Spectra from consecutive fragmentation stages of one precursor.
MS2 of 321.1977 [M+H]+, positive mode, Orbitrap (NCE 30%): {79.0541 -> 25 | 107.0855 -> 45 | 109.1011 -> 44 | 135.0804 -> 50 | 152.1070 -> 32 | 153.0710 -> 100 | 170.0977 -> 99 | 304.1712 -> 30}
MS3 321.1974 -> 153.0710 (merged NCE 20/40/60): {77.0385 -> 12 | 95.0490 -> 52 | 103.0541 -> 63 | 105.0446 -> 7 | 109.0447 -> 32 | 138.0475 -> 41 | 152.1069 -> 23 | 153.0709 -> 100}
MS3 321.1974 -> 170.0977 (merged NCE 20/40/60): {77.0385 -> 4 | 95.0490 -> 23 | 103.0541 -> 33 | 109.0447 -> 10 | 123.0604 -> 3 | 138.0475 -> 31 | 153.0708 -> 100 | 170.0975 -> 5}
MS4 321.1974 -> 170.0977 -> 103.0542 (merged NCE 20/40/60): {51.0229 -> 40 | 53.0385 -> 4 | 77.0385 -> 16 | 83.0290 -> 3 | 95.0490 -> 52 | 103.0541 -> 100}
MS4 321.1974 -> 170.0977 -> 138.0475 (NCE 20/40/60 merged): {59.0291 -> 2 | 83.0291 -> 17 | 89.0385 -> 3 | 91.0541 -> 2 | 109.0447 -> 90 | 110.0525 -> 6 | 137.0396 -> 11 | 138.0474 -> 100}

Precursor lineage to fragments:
C18H26FN2O2+ -(C9H16N2O)-> C9H10FO+
C18H26FN2O2+ -(C9H13NO)-> C9H13FNO+ -(CH6FNO)-> C8H7+
C18H26FN2O2+ -(C9H13NO)-> C9H13FNO+ -(CH6N)-> C8H7FO+
formula: C18H25FN2O2
smiles: N(CCc1cc(F)ccc1OC)C(=O)C1CC12CCC(N)CC2
